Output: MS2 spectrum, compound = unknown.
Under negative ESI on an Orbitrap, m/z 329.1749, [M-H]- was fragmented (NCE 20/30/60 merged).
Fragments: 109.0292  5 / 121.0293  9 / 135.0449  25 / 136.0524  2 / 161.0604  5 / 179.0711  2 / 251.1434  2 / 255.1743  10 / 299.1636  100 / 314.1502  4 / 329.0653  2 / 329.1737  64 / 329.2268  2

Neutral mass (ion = [M-H]-): 329.1749 + 1.0073 = 330.1822 Da.
At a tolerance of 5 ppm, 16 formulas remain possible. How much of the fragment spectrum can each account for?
C15H27ClN4O2 -0.2 ppm, 97%
C14H27N4O3P +0.3 ppm, 100%
C13H23FN6O3 +1.8 ppm, 100%
C20H26O4 -2.8 ppm, 100%
Candidate C20H26O4 preferred (-2.8 ppm, RDBE 8); candidates such as C14H27N4O3P achieve the same coverage only with more heteroatom kinds.
Fragment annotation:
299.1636 C19H23O3-, loss of formaldehyde (CH2O)
255.1743 C18H23O-, loss of C2H2O3
135.0449 C8H7O2-, loss of C12H18O2
121.0293 C7H5O2-, loss of C13H20O2
109.0292 C6H5O2-, loss of C14H20O2
Parts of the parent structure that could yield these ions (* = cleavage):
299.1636 *c1cc(CCC(O)CC(O)CCc2ccccc2)ccc1O
135.0449 *Cc1ccc(O)c(OC)c1
121.0293 *c1ccc(O)c(OC)c1
109.0292 *Oc1cc(*)ccc1O
Annotated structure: 1-(4-hydroxy-3-methoxyphenyl)-7-phenylheptane-3,5-diol (C20H26O4), COc1cc(CCC(O)CC(O)CCc2ccccc2)ccc1O
Structural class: Linear diarylheptanoids
Q: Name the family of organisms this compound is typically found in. Zingiberaceae
